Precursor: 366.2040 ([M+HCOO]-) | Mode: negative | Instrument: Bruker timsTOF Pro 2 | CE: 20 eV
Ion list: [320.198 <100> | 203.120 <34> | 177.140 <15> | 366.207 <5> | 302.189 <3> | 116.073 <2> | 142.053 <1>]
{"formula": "C17H27N3O3", "neutral_losses": "CH2O2 (formic acid from the adduct) to 320.198", "groups": "amide; alcohol; pyrrolidine; pyrimidine", "smiles": "CCC(C)c1nc(C)c(CC(=O)N2CC(O)CC2CO)c(C)n1"}
